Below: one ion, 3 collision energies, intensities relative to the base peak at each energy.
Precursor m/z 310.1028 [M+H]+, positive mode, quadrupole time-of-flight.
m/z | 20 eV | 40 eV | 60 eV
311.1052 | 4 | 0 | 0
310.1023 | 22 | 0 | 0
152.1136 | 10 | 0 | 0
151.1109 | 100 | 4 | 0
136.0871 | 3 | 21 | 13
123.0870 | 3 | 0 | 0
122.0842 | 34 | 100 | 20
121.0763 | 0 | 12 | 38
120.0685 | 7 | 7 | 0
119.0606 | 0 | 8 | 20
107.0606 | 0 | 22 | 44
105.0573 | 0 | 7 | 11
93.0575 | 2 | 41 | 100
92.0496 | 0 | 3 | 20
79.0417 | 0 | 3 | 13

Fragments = 136.0871 C7H10N3+, 122.0842 C7H10N2+, 121.0763 C7H9N2+, 119.0606 C7H7N2+, 107.0606 C6H7N2+, 105.0573 C7H7N+, 92.0496 C6H6N+, 79.0417 C5H5N+
Formula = C14H16FN3O2S
Smiles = CN(C)c1ncccc1N(C)S(=O)(=O)c1ccc(F)cc1
